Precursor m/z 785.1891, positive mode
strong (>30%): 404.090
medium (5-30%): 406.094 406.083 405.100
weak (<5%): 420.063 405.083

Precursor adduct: [2M+Na]+. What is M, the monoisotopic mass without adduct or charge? 381.0995. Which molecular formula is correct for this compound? C16H19N3O6S. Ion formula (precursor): C32H38N6NaO12S2+. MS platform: Bruker timsTOF Pro 2. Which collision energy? 40 eV. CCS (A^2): 272.4.
